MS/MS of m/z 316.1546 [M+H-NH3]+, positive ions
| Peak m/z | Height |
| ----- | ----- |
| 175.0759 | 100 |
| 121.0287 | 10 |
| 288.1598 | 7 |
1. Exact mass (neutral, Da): 332.1736
2. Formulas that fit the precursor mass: C10H26ClFN6O3 (-0.1 ppm), C18H24N2O4 (+0.8 ppm), C14H28F3O3P (+3.2 ppm), C12H26F2N2O6 (-6.1 ppm), C16H23F3N2O2 (+8.2 ppm); 35 CHNOPSFCl formulas within 10 ppm
3. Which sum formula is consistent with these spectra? C18H24N2O4
4. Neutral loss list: CO (carbon monoxide) to 288.1598
5. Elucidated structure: COCC1(C(N)=O)CCCN1C(=O)c1ccc(OC2CCC2)cc1
6. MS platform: Bruker timsTOF Pro 2
7. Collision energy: 20 eV
8. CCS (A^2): 177.4
